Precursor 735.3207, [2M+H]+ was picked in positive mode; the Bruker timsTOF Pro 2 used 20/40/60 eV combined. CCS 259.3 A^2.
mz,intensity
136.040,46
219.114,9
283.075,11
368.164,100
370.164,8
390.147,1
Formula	C17H25N3O4S
Fragments	368.164 C17H26N3O4S+, 283.075 C12H15N2O4S+, 219.114 C12H15N2O2+, 136.040 C7H6NO2+
Groups	amide, methoxy, sulfonamide, pyridine, piperidine
Smiles	COc1ccc(C(=O)N2CCCC(S(=O)(=O)NC3CCCC3)C2)cn1
